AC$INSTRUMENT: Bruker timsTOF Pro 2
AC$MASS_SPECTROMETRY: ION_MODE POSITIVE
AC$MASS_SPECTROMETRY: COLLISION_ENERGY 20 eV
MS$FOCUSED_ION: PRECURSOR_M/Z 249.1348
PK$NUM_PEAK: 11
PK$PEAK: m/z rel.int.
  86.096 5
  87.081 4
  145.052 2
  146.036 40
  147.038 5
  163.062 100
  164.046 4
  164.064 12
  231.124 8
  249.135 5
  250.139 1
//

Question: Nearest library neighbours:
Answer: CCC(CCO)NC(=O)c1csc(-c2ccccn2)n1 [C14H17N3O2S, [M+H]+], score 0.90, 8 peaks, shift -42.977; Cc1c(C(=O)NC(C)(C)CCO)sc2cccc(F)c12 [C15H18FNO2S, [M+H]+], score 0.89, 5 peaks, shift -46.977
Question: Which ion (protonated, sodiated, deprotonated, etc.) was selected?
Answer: [M+H]+
Question: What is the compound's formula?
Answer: C12H16N4O2
Question: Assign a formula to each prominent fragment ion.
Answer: 231.124 C12H15N4O+, 163.062 C7H7N4O+, 146.036 C7H4N3O+
Question: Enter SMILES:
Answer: CC(O)C(C)(C)NC(=O)c1cn2cccnc2n1
